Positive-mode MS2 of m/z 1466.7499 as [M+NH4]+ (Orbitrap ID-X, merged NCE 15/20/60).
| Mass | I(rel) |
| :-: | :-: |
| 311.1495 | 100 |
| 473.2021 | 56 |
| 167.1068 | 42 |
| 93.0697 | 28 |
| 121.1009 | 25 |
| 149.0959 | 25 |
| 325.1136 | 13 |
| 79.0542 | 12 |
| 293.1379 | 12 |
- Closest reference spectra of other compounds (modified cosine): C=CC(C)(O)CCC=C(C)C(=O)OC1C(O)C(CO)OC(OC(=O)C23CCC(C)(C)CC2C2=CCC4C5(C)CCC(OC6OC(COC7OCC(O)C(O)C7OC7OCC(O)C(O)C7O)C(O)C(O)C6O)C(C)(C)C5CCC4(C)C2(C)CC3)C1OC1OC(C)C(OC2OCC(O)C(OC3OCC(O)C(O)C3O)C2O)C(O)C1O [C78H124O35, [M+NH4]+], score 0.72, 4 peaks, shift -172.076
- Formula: C70H112O31
- SMILES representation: C=CC(C)(O)CCC=C(C)C(=O)OCC1OC(OC2CCC3(C)C(CCC4(C)C3CC=C3C5CC(C)(C)C(O)CC5(C(=O)O)CCC34C)C2(C)C)C(O)C(OC2OC(CO)C(O)C(OC3OC(CO)C(O)C(OC4OC(COC5OC(CO)C(O)C(O)C5O)C(O)C(O)C4O)C3O)C2O)C1O
